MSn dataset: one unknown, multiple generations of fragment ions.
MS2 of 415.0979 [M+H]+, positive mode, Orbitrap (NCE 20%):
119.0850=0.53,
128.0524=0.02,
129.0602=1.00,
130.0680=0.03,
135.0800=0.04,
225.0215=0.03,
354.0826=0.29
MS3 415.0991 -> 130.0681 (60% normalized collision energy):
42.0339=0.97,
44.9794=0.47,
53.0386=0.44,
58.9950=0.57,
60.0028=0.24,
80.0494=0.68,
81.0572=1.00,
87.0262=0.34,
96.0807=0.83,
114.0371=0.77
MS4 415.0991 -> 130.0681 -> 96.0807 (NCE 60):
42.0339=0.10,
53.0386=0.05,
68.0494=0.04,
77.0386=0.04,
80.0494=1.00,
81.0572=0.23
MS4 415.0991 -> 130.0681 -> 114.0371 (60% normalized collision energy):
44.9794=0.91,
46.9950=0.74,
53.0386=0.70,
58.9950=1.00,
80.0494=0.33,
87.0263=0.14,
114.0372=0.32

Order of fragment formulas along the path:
C17H23N2O6S2+ -(C11H11NO6S)-> C6H12NS+ -(H2S)-> C6H10N+
C17H23N2O6S2+ -(C11H11NO6S)-> C6H12NS+ -(CH4)-> C5H8NS+
Give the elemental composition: C17H22N2O6S2. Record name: Apratastat. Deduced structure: CC1(C)SCCN(S(=O)(=O)c2ccc(OCC#CCO)cc2)C1C(=O)NO.
